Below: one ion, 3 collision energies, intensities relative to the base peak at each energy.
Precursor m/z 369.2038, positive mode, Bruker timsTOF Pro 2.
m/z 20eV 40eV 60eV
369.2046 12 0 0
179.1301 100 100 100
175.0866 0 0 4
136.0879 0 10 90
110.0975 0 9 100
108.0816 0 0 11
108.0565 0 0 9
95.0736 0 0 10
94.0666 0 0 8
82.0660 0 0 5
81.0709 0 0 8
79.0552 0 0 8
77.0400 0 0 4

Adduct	[M+H]+
Fragments	179.1301 C9H15N4+, 136.0879 C7H10N3+, 110.0975 C7H12N+, 108.0816 C7H10N+, 95.0736 C6H9N+
Formula	C19H24N6O2
Smiles	COc1cc(-c2noc(CN3CCCC(Cn4cncn4)C3)n2)ccc1C
